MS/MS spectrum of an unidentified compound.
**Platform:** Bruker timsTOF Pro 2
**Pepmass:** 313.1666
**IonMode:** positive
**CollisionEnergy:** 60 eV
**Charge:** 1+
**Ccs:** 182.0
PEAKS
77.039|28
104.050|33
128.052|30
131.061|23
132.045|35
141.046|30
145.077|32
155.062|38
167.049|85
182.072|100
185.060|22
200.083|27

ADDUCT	[M+H]+
FORMULA	C17H20N4O2
NAME	7-hydroxy-N-(1-methyl-3-phenyl-1H-pyrazol-4-yl)-5-azaspiro[2.4]heptane-5-carboxamide
SMILES	Cn1cc(NC(=O)N2CC(O)C3(CC3)C2)c(-c2ccccc2)n1
